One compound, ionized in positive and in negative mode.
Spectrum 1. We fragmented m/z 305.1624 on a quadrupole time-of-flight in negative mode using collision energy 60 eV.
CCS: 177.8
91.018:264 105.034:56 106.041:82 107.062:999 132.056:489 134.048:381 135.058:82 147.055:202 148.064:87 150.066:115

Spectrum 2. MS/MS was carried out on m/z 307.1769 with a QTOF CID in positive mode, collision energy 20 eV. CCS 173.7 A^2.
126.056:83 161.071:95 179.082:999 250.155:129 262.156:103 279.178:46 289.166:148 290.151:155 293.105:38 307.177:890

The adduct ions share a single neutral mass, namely 306.1697 from 305.1624 as [M-H]-; 306.1696 from 307.1769 as [M+H]+.
formula: C15H22N4O3
fragments: from the [M-H]- precursor, 150.066 C7H8N3O-, 147.055 C8H7N2O-, 134.048 C7H6N2O-, 132.056 C7H6N3-, 107.062 C6H7N2-
smiles: CC1Cc2c(C(=O)N3CC(=O)NC(C)(C)C3)n[nH]c2C(C)O1
